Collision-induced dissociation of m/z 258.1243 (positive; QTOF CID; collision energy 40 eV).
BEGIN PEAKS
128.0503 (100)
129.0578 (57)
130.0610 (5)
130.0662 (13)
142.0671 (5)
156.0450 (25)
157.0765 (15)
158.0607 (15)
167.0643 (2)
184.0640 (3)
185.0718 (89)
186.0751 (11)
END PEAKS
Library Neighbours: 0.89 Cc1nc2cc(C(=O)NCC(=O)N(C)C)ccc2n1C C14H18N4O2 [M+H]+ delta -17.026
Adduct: [M+H]+
Neutral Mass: 257.1164
Candidate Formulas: C6H17ClFN7O (+1.2 ppm), C8H21Cl2N5 (-1.5 ppm), C14H15N3O2 (+2.3 ppm), C9H16ClN7 (+5.6 ppm), C9H21FNO4P (-8.6 ppm); 16 CHNOPSFCl formulas within 10 ppm
Formula: C14H15N3O2
Smiles: CN(C)C(=O)CNC(=O)c1cncc2ccccc12
